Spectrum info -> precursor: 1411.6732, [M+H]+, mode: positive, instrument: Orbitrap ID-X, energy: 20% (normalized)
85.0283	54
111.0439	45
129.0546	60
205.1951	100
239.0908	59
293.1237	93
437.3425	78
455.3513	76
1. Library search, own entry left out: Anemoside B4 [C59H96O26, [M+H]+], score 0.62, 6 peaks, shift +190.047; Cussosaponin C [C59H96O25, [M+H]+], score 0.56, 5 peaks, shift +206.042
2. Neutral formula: C66H106O32
3. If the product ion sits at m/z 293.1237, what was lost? C54H86O24
4. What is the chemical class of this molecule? Terpene glycosides
5. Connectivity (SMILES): CC1OC(OC2C(C)OC(OC3C(OC(=O)C45CCC(C)(C)CC4C4=CCC6C7(C)CCC(OC8OC(C(=O)O)C(O)C(O)C8OC8OC(CO)C(O)C(OC9OC(C)C(O)C(O)C9O)C8O)C(C)(CO)C7CCC6(C)C4(C)CC5)OC(CO)C(O)C3O)C(O)C2O)C(O)C(O)C1O
